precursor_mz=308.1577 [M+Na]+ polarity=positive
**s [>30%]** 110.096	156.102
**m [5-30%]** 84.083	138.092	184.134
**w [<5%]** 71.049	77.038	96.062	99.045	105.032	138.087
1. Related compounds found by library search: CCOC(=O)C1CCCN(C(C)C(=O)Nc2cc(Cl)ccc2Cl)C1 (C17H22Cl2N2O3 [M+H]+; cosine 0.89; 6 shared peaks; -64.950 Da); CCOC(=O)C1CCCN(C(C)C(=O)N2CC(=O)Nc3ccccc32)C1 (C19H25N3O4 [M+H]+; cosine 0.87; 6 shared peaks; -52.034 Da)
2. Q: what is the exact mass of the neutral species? 285.1689
3. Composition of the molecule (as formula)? C13H23N3O4
4. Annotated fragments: 184.134 C10H18NO2+; 156.102 C8H14NO2+; 138.092 C8H12NO+; 110.096 C7H12N+; 99.045 C5H7O2+; 71.049 C4H7O+
5. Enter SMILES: CCOC(=O)C1CCCN(C(C)C(=O)NC(=O)NC)C1
6. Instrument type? Bruker timsTOF Pro 2
7. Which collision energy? 60 eV
8. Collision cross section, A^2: 175.9
